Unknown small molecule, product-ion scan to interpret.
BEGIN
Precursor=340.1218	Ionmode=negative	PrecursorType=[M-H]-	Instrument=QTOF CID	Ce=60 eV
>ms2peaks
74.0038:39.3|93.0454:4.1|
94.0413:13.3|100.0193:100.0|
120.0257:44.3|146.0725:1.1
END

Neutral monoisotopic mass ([M-H]-): 340.1218 + 1.0073 = 341.1291 Da
55 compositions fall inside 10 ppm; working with C17H16FN5O2 (+0.8 ppm; RDBE 12).
Fragment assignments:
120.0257 C7H3FN-, loss of C10H12N4O2
100.0193 C7H2N-, loss of C10H13FN4O2
94.0413 C4H4N3-, loss of C13H11FN2O2
93.0454 C5H5N2-, loss of C12H10FN3O2
Compound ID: 3-cyano-4-fluoro-N-[(3S,4S)-3-[(pyrimidin-4-yl)amino]oxan-4-yl]benzamide; molecular formula C17H16FN5O2; SMILES N#Cc1cc(C(=O)NC2CCOCC2Nc2ccncn2)ccc1F
